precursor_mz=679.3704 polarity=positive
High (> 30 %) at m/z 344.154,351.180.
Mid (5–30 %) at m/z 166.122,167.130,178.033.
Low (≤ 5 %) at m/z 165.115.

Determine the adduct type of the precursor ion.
[2M+Na]+
Which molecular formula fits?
C18H24N4O2
Top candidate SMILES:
Cc1cccc(C(=O)NC2CCCCC2n2cc(CO)nn2)c1C
Instrument:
Bruker timsTOF Pro 2
Which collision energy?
stepped 20/40/60 eV
Collision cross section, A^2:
254.8
